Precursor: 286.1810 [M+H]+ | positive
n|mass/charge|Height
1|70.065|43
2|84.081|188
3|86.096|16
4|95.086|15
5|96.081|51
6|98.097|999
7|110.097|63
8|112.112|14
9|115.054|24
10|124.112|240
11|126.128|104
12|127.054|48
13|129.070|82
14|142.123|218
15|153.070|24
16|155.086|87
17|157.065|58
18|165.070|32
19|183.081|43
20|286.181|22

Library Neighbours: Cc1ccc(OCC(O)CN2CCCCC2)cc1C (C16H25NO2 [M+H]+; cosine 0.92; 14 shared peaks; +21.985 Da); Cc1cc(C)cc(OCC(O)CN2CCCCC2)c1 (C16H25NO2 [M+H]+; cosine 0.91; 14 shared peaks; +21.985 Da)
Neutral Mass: 285.1729
Formula: C18H23NO2
Groups: alcohol, tertiary amine, benzene ring, piperidine
Smiles: OC(COc1ccc2ccccc2c1)CN1CCCCC1
Instrument: Bruker timsTOF Pro 2
Collision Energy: 40 eV
Ccs: 171.8
